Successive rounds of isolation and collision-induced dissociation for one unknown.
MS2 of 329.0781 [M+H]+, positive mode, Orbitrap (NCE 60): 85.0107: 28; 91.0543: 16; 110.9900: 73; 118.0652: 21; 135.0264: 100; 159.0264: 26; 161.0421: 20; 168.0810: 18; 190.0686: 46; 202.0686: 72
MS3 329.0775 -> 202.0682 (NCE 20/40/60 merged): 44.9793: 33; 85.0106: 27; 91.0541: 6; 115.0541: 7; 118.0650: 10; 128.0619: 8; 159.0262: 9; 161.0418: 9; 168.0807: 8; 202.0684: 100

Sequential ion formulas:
C17H17N2OS2+ -(C5H5NOS)-> C12H12NS+
{"formula": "C17H16N2OS2", "smiles": "Cc1ccccc1-c1nc(C)c(CNC(=O)c2ccsc2)s1"}
